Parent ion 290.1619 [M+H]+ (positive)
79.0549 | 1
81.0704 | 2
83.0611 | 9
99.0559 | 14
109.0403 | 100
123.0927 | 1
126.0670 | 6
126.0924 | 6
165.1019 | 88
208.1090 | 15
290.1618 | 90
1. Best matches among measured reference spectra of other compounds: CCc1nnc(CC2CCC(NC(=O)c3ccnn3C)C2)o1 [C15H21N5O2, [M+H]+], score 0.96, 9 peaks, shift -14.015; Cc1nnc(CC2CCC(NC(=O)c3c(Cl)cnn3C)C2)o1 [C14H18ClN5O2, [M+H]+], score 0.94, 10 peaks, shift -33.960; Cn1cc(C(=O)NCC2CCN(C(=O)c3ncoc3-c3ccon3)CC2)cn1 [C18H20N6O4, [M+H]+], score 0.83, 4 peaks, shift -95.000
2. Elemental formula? C14H19N5O2
3. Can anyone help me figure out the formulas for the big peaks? 208.1090 C10H14N3O2+, 165.1019 C9H13N2O+, 109.0403 C5H5N2O+
4. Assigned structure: Cc1nnc(CC2CCC(NC(=O)c3ccnn3C)C2)o1
5. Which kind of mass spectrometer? Bruker timsTOF Pro 2
6. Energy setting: 20/40/60 eV combined
7. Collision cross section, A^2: 169.4
